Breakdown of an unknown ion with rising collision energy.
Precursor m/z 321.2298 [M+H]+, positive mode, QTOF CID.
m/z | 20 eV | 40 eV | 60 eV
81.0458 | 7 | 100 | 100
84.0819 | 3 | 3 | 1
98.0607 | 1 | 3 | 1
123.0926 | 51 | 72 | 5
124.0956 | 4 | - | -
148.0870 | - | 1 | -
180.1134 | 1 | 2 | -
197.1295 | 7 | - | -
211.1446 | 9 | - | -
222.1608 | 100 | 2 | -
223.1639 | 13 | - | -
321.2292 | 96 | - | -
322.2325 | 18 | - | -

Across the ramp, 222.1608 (C12H20N3O+) is the base peak at the low end and 81.0458 (C4H5N2+) at the high end.
Assign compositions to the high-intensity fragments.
222.1608 C12H20N3O+; 123.0926 C7H11N2+; 81.0458 C4H5N2+
Empirical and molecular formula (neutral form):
C17H28N4O2
Structure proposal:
COC1CC(C(=O)N2CCCC2)N(Cc2ccnn2C(C)C)C1
